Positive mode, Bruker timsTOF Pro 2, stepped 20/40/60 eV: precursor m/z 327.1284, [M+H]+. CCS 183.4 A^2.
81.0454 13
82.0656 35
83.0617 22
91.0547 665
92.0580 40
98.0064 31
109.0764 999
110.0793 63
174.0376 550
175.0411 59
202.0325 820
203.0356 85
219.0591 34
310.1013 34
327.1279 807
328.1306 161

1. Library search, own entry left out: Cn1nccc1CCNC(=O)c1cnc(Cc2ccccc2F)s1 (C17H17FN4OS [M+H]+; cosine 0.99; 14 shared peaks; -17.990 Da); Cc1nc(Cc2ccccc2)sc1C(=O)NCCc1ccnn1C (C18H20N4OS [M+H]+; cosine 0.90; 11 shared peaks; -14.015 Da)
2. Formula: C17H18N4OS
3. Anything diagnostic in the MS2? 91.0547 = benzyl/tropylium
4. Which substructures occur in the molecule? amide; benzene ring; pyrazole; thiazole
5. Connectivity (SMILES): Cn1nccc1CCNC(=O)c1cnc(Cc2ccccc2)s1
